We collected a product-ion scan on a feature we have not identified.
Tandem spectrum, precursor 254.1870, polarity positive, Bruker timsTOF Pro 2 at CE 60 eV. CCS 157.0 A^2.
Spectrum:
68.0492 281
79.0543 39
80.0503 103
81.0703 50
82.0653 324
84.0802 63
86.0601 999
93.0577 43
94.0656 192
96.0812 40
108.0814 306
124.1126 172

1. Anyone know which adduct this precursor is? [M+H]+
2. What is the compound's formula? C13H23N3O2
3. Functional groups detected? amide, alcohol, secondary amine, tertiary amine, pyrrolidine
4. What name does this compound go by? N-(1-cyclopropyl-5-methylpyrrolidin-3-yl)-4-hydroxypyrrolidine-2-carboxamide
5. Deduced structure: O=C(NC1CC(C)N(C2CC2)C1)C1CC(O)CN1
